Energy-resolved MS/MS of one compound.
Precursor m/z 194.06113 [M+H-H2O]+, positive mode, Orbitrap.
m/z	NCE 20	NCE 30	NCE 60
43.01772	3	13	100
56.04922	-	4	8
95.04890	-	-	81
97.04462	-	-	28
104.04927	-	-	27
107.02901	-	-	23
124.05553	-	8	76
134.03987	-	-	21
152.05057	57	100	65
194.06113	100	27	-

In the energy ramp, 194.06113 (C10H9FNO2+) starts as the base peak and 43.01772 (C2H3O+) ends as it.
- Note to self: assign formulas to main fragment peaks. 152.05057 C8H7FNO+; 134.03987 C8H5FN+; 124.05553 C7H7FN+; 107.02901 C7H4F+; 104.04927 C7H6N+; 97.04462 C6H6F+; 95.04890 C6H7O+; 43.01772 C2H3O+
- Give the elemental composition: C10H10FNO3
- Which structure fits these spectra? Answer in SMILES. CC(=O)N(C)c1c(F)cccc1C(=O)O
